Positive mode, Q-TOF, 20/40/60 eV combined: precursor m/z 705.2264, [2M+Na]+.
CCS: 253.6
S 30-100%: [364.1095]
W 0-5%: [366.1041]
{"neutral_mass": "341.1198", "formula": "C18H19N3O2S"}
